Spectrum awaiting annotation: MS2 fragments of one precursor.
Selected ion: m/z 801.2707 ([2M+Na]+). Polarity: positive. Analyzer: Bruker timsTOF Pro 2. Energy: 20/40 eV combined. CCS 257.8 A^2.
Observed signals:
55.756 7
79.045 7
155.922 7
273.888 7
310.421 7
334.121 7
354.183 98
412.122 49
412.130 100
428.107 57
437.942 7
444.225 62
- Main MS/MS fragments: 412.130 C19H23N3NaO4S+
- Determine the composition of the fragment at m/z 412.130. C19H23N3NaO4S+
- What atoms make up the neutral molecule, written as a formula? C19H23N3O4S
- Structure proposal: NC(=O)C1Cc2ccccc2CN1Cc1ccc(S(=O)(=O)N2CCCC2)o1
